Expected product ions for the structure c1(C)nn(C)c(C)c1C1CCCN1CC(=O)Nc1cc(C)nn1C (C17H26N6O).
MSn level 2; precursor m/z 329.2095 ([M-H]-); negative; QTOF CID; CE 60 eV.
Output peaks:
High (> 30 %): 95.0492 [C6H7O-]	108.0566 [C5H6N3-]
Mid (5–30 %): 150.0658 [C7H8N3O-]	110.0720 [C5H8N3-]	135.0668 [C6H7N4-]	96.0569 [C4H6N3-]	219.1250 [C11H15N4O-]
Low (≤ 5 %): 167.0958 [C7H11N4O-]
